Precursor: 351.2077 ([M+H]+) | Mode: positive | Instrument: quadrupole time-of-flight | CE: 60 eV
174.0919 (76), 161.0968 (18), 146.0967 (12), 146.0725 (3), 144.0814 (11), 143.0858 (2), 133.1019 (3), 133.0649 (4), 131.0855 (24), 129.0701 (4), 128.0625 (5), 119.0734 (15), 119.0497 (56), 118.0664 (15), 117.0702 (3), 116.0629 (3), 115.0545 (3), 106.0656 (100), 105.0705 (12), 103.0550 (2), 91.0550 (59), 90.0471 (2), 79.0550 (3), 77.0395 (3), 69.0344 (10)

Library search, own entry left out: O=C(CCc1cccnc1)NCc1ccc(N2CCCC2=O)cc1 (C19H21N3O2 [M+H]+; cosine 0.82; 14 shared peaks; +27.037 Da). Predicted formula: C22H26N2O2. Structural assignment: c1ccc(CNCc2ccc(N3CCCC3=O)cc2)c2c1CC(C)(C)O2.
